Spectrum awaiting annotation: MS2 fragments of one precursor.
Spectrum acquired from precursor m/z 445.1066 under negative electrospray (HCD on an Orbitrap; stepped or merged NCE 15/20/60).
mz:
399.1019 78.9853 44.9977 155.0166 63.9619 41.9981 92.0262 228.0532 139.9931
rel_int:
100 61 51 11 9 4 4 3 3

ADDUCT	[M+HCOO]-
FORMULA	C20H20N2O5S
SMILES	COc1ccc(-c2nc(CCNC(=O)c3cccc(S(C)(=O)=O)c3)co2)cc1
